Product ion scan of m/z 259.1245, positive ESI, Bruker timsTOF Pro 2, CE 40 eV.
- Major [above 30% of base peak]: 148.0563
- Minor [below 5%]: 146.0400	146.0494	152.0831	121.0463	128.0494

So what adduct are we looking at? [M+H-CH3OH]+. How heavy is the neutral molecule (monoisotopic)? 290.1431. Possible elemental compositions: C16H19FN2O2 (+1.3 ppm), C11H22F4N2S (-1.9 ppm), C13H23ClF4 (+3.4 ppm), C9H16F2N8O (+6.6 ppm); 19 CHNOPSFCl formulas within 10 ppm. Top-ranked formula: C16H19FN2O2. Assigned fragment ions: 148.0563 C9H7FN+. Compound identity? 2-(6-fluoro-1H-indol-3-yl)-N-[(1R,2S)-2-(methoxymethyl)cyclobutyl]acetamide. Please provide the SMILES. COCC1CCC1NC(=O)Cc1c[nH]c2cc(F)ccc12.
